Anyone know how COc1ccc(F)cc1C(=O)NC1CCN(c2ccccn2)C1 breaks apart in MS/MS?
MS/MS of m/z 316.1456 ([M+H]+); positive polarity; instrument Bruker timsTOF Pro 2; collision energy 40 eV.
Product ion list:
77.0379 2 C6H5+
78.0347 3
95.0298 7 C6H4F+
97.0461 6 C6H6F+
107.0610 3
110.0158 3
130.0662 5
132.0705 2
147.0923 11
153.0353 100 C8H6FO2+
CCS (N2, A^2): 174.2
